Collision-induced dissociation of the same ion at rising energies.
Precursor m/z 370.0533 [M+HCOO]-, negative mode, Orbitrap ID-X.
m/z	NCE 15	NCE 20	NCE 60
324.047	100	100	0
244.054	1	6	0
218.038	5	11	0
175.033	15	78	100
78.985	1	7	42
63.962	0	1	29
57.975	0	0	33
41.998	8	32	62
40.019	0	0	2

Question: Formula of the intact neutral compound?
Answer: C13H15N3O3S2
Question: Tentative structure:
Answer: CS(=O)(=O)CCNC(=O)Nc1cc(-c2ccccc2)ns1
